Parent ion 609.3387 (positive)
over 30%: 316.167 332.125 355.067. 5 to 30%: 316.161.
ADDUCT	[2M+Na]+
FORMULA	C15H23N3O3
INSTRUMENT	Bruker timsTOF Pro 2
COLLISION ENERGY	40 eV
CCS	224.6
